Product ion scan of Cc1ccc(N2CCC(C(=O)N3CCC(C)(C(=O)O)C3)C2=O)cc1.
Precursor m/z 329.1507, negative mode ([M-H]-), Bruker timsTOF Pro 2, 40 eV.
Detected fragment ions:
128.0715 (100) <C6H10NO2->
146.0966 (15) <C10H12N->
174.0881 (8)
174.0944 (7)
